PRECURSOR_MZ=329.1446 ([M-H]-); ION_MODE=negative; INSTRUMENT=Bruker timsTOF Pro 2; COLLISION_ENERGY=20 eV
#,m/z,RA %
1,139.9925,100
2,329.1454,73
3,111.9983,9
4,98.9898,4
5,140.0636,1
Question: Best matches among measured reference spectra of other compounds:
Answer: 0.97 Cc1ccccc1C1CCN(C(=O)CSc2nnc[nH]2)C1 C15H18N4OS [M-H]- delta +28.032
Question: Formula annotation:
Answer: C17H22N4OS
Question: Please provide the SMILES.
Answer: Cc1ccc(CC2CCCN(C(=O)CSc3nnc[nH]3)C2)cc1
Question: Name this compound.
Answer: 1-{3-[(4-methylphenyl)methyl]piperidin-1-yl}-2-(4H-1,2,4-triazol-3-ylsulfanyl)ethan-1-one
